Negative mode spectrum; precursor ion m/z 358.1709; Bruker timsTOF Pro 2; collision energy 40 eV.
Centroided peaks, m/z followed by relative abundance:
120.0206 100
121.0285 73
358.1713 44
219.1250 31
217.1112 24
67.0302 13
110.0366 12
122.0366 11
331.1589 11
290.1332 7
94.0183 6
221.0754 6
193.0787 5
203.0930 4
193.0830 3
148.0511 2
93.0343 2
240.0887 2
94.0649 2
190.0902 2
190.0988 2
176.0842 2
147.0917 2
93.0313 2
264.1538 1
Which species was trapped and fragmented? [M-H]-. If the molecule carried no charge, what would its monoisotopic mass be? 359.1780. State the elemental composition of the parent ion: C18H24N5OS-. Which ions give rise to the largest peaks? 331.1589 C17H23N4OS-; 290.1332 C15H20N3OS-; 219.1250 C11H15N4O-; 122.0366 C5H4N3O-; 121.0285 C5H3N3O-; 120.0206 C5H2N3O-; 110.0366 C4H4N3O-; 67.0302 C3H3N2-. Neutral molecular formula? C18H25N5OS. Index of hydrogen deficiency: 9. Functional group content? amide; tertiary amine; piperidine; pyrazole; thiazole. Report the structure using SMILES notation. CCCc1nc(CN2CCC3(CC2)CC3NC(=O)c2cc[nH]n2)cs1.
